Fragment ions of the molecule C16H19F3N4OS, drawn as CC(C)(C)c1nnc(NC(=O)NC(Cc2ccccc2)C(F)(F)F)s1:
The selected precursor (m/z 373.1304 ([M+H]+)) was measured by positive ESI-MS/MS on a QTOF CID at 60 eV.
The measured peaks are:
[
75.001;16
102.012;100 [C2H4N3S+]
104.008;4
127.992;26 [C3H2N3OS+]
128.028;8
143.051;16
158.075;29 [C6H12N3S+]
184.054;8 [C7H10N3OS+]
]
